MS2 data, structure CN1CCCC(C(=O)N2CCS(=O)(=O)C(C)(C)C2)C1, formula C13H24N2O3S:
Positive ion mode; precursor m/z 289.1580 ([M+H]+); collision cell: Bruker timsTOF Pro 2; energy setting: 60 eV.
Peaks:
strong (>30%): 98.0967 [C6H12N+] 70.0651 [C4H8N+]
medium (5-30%): 96.0810 [C6H10N+]
weak (<5%): 126.0918 [C7H12NO+] 124.0749 [C7H10NO+] 83.0723 [C5H9N+] 82.0655 [C5H8N+] 81.0572 [C5H7N+] 68.0494 [C4H6N+]
